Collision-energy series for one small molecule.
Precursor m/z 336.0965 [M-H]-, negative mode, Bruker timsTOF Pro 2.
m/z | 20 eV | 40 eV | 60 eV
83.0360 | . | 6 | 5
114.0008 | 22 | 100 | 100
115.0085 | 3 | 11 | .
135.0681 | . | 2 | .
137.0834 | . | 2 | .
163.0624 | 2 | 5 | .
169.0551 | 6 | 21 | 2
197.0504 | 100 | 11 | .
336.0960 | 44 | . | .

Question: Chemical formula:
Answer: C14H19N5OS2
Question: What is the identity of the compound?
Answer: 2-[(5-amino-4H-1,2,4-triazol-3-yl)sulfanyl]-3-methyl-1-{4H,5H,6H,7H-thieno[3,2-c]pyridin-5-yl}butan-1-one
Question: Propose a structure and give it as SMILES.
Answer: CC(C)C(Sc1nnc(N)[nH]1)C(=O)N1CCc2sccc2C1
